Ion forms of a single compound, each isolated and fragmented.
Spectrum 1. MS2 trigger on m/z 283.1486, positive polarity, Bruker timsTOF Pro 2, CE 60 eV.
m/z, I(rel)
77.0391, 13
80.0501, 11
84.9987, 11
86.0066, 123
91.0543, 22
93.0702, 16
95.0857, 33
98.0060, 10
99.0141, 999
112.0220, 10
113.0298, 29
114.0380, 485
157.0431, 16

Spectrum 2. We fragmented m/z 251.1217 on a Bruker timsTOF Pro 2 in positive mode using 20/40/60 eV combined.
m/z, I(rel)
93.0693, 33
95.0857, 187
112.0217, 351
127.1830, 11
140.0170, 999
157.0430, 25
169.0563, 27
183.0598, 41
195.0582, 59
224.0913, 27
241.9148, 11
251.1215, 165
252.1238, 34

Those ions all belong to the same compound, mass 282.1413 from 283.1486 as [M+H]+, 282.1406 from 251.1217 as [M+H-CH3OH]+.
Question: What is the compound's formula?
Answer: C14H22N2O2S
Question: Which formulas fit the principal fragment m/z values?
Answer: from the [M+H]+ precursor, 114.0380 C5H8NS+; 99.0141 C4H5NS+; 95.0857 C7H11+; 86.0066 C3H4NS+
Question: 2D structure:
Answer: CCc1ncc(C(=O)NC2CC(C)(OC)C2(C)C)s1
